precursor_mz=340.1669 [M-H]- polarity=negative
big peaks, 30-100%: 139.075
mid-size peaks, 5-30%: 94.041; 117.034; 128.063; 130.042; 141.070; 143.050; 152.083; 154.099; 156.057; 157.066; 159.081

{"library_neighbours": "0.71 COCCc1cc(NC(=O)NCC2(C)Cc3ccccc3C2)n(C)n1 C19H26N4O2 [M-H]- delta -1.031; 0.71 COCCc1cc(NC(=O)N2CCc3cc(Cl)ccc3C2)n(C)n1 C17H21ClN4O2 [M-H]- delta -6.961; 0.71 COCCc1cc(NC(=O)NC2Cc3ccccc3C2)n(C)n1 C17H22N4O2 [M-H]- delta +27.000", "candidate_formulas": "C19H23N3O3 (+0.7 ppm), C17H25F2N3S (+1.3 ppm), C19H23F4N (-7.3 ppm), C17H22F3N3O (+7.9 ppm); 43 CHNOPSFCl formulas within 10 ppm", "formula": "C19H23N3O3", "fragments": "159.081 C11H11O-, 157.066 C11H9O-, 141.070 C11H9-, 130.042 C7H4N3-, 94.041 C4H4N3-", "smiles": "O1CCC2(CC2C(=O)Nc2cc(CCOC)nn2C)c2ccccc21", "instrument": "Bruker timsTOF Pro 2", "collision_energy": "60 eV", "ccs": "191.8"}
